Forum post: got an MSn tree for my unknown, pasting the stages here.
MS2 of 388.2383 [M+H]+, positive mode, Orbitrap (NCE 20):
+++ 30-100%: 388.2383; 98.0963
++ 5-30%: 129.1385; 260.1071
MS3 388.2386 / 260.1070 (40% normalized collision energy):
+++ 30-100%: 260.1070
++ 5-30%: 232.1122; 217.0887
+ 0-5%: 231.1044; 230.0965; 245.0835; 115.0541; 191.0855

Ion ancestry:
C25H30N3O+, minus C7H16N2 gives C18H14NO+
{"formula": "C25H29N3O", "smiles": "Cc1nc2ccccc2c(-c2ccccc2)c1CC(=O)N(C)C1CCN(C)CC1"}
